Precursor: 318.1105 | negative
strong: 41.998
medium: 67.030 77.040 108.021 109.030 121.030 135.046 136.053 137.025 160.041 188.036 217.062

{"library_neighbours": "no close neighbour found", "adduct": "[M-H]-", "candidate_formulas": "C15H23ClFNOS (+1.5 ppm), C13H22NO6P (-2.2 ppm), C15H17N3O5 (+3.0 ppm), C12H21ClF3NO3 (+4.9 ppm); 23 CHNOPSFCl formulas within 5 ppm", "formula": "C15H17N3O5", "name": "2-[4-(3,5-dimethoxy-4-methylbenzamido)-1H-pyrazol-1-yl]acetic acid", "smiles": "COc1cc(C(=O)Nc2cnn(CC(=O)O)c2)cc(OC)c1C", "instrument": "Orbitrap ID-X", "collision_energy": "NCE 60%"}
